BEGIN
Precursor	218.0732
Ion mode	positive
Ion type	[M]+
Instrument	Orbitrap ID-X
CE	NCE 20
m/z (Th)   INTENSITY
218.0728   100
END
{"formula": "C16H10O", "precursor_ion": "C16H10O+"}
